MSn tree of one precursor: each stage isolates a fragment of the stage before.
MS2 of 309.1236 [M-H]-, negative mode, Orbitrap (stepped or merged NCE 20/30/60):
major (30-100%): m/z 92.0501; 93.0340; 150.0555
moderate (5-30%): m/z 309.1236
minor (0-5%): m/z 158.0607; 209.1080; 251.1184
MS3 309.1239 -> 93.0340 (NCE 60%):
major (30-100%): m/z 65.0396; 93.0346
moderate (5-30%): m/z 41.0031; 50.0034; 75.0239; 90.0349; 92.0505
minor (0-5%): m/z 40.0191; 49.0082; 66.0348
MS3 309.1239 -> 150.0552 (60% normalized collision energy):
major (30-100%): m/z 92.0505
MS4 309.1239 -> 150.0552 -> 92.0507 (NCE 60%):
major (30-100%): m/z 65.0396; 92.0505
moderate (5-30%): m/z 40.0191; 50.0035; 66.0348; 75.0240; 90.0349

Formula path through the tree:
C18H17N2O3- -(C12H12N2O2)-> C6H5O-
C18H17N2O3- -(C10H9NO)-> C8H8NO2- -(C2H2O2)-> C6H6N-
1. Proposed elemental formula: C18H18N2O3
2. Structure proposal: O=C(COc1ccccc1)NC1CC(=O)N(c2ccccc2)C1
3. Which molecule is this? N-(5-oxo-1-phenylpyrrolidin-3-yl)-2-phenoxyacetamide
